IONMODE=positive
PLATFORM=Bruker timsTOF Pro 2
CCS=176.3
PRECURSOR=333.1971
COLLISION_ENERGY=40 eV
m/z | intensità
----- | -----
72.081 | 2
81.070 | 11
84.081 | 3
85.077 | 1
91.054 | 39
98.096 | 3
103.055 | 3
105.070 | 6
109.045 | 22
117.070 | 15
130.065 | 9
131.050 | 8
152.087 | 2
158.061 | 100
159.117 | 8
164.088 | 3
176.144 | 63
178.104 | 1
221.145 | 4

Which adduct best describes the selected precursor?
[M+H]+
Formula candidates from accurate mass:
C19H25FN2O2 (-0.6 ppm), C21H29ClO (-2.6 ppm), C22H24N2O (+2.9 ppm), C14H25F5N2O (+3.4 ppm), C14H28N4O3S (+4.9 ppm); 25 CHNOPSFCl formulas within 10 ppm
Best-fit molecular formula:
C22H24N2O
Elemental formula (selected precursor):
C22H25N2O+
What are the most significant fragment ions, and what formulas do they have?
176.144 C12H18N+; 158.061 C10H8NO+; 91.054 C7H7+
Elucidated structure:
CC1(c2ccccc2)CCCN(Cc2c[nH]c(=O)c3ccccc23)C1
